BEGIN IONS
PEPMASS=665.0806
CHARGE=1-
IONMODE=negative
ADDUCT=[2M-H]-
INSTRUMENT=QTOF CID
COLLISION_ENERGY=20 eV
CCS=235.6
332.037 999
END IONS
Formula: C13H16ClNO5S
Rdbe: 6
